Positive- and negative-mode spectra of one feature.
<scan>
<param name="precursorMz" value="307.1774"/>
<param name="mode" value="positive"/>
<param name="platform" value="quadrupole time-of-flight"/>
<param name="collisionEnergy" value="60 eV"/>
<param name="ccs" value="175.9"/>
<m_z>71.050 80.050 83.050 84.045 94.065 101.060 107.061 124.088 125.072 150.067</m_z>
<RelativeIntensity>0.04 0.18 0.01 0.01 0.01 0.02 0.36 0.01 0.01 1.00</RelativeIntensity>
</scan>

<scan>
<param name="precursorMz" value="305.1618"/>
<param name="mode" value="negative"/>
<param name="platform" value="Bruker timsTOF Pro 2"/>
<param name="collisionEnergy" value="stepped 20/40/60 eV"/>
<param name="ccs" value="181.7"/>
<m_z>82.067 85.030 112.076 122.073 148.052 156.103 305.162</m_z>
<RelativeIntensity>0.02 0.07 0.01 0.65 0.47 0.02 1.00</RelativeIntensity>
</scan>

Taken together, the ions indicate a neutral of 306.1701 from 307.1774 as [M+H]+; 306.1691 from 305.1618 as [M-H]-.
{"formula": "C15H22N4O3", "fragments": "from the [M+H]+ precursor, 150.067 C7H8N3O+; 107.061 C6H7N2+; 80.050 C5H6N+; 71.050 C4H7O+", "smiles": "Cc1cc(NC(=O)N2CC(C)OC3(CCOC3)C2)nnc1C"}
